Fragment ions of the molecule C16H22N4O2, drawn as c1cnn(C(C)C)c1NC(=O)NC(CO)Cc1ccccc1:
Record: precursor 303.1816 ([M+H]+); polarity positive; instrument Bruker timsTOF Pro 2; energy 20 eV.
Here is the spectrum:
* 84.056  23 <C3H6N3+>
* 91.055  10 <C7H7+>
* 110.035  28 <C4H4N3O+>
* 117.071  27 <C9H9+>
* 126.103  26 <C6H12N3+>
* 127.062  4 <C4H7N4O+>
* 134.097  11 <C9H12N+>
* 152.082  100 <C7H10N3O+>
* 152.107  97 <C9H14NO+>
* 243.125  9 <C13H15N4O+>
* 261.135  50 <C13H17N4O2+>
* 303.182  62 <C16H23N4O2+>
CCS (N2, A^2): 171.6
